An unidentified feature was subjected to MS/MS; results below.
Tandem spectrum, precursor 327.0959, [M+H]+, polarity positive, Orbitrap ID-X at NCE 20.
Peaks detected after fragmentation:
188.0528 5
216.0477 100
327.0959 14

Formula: C18H15FN2OS
Groups: amide, thioether, benzene ring, pyridine, aryl fluoride
Smiles: Cc1cc(SCC(=O)Nc2ccccc2F)nc2ccccc12
